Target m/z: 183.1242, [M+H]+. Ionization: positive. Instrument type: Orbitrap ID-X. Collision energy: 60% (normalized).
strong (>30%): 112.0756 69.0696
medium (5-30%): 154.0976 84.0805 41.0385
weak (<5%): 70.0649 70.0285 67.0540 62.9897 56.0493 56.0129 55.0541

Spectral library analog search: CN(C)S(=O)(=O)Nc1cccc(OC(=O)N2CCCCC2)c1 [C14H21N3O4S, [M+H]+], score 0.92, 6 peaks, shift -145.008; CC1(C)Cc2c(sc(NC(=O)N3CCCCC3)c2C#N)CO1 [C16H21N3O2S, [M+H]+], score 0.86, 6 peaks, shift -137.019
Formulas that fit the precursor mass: C8H14N4O (+0.9 ppm)
Give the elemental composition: C8H14N4O
Formula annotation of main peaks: 154.0976 C7H12N3O+, 84.0805 C5H10N+, 69.0696 C5H9+, 41.0385 C3H5+
Structure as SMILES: NCc1nnc(N2CCCCC2)o1
